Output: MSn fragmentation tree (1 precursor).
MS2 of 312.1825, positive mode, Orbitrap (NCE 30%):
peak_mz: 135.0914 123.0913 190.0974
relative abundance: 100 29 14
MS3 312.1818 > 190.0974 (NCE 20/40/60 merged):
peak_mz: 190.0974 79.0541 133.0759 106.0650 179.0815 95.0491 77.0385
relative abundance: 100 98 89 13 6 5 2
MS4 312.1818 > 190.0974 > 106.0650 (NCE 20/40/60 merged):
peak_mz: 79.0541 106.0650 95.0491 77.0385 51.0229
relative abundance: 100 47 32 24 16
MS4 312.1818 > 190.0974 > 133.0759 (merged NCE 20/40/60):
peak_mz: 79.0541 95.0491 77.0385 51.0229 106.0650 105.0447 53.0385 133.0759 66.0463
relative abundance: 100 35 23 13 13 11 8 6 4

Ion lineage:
C17H22N5O+ -(C7H10N2)-> C10H12N3O+ -(C3H4N2O)-> C7H8N+
C17H22N5O+ -(C7H10N2)-> C10H12N3O+ -(C2H3NO)-> C8H9N2+
adduct: [M+H]+
formula: C17H21N5O
smiles: CN(C)c1ncccc1CNC(=O)c1ncnc2c1CCCC2
